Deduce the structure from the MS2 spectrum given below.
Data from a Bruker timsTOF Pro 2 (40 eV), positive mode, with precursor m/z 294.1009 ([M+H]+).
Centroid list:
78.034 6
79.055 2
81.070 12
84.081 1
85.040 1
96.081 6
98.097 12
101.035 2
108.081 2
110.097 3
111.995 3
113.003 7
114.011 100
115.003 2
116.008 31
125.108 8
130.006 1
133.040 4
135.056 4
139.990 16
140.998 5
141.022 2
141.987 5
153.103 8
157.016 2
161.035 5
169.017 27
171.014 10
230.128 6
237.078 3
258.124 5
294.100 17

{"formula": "C14H16ClN3O2", "name": "4-(3-chloropyridine-4-carbonyl)-decahydroquinoxalin-2-one", "smiles": "O=C1CN(C(=O)c2ccncc2Cl)C2CCCCC2N1"}
